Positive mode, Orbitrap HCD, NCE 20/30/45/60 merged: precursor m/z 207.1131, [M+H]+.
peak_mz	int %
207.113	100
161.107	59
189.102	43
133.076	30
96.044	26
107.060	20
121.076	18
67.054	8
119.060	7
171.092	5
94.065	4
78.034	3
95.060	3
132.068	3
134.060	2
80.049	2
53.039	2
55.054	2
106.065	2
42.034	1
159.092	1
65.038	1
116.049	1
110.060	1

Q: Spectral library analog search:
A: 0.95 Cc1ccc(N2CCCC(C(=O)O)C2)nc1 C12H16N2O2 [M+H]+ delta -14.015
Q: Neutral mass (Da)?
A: 206.1055
Q: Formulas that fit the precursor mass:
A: C11H14N2O2 (+1.4 ppm), C8H15FN2O3 (-4.1 ppm)
Q: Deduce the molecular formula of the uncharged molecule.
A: C11H14N2O2
Q: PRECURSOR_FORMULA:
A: C11H15N2O2+
Q: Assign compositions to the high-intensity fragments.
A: 189.102 C11H13N2O+, 161.107 C10H13N2+, 133.076 C8H9N2+, 107.060 C6H7N2+, 96.044 C5H6NO+
Q: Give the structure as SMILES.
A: N1(c2ccccn2)CCCC(C(=O)O)C1
